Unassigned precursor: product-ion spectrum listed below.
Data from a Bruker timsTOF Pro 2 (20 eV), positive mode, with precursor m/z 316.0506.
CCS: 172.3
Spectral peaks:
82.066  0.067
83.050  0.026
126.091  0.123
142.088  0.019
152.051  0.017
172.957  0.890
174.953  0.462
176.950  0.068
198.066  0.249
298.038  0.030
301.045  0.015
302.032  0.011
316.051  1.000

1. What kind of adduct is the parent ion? [M+H]+
2. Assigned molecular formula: C14H15Cl2NO3
3. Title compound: 2-[1-(3,4-dichlorobenzoyl)piperidin-4-yl]acetic acid
4. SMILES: O=C(O)CC1CCN(C(=O)c2ccc(Cl)c(Cl)c2)CC1
